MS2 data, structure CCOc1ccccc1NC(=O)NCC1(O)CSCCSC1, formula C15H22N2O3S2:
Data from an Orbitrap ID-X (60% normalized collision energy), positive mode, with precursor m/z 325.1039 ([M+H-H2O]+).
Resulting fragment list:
(61.010,18) (C2H5S+)
(70.065,100) (C4H8N+)
(85.010,26) (C4H5S+)
(99.026,37) (C5H7S+)
(104.982,12) (C3H5S2+)
(111.026,11) (C6H7S+)
(116.982,30) (C4H5S2+)
(145.014,55) (C6H9S2+)
